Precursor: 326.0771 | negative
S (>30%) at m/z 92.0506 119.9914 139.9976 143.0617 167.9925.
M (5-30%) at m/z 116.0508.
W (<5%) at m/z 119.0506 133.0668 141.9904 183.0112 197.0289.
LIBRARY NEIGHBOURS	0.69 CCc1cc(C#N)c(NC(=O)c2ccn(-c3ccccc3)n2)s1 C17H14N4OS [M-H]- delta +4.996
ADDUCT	[M-H]-
FORMULA	C17H14FN3OS
SMILES	CSc1ccc(NC(=O)c2ccn(-c3ccccc3)n2)cc1F
NAME	N-[3-fluoro-4-(methylsulfanyl)phenyl]-1-phenyl-1H-pyrazole-3-carboxamide
INSTRUMENT	Bruker timsTOF Pro 2
COLLISION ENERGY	60 eV
CCS	184.1
